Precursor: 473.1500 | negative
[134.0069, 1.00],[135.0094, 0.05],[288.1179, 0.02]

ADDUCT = [M+HCOO]-
CANDIDATE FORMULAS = C21H24N4O4S (-0.1 ppm), C13H25F5N4O4S (+0.3 ppm), C15H26ClF5N2O4 (+3.9 ppm), C20H29ClN2O4S (-4.3 ppm), C10H21F5N8O5 (-8.7 ppm); 197 CHNOPSFCl formulas within 10 ppm
FORMULA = C21H24N4O4S
SMILES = O=C(CN1C(=O)CCC1=O)NC1CCCCCN(C(=O)c2nc3ccccc3s2)C1
INSTRUMENT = Bruker timsTOF Pro 2
COLLISION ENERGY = 40 eV
CCS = 208.2
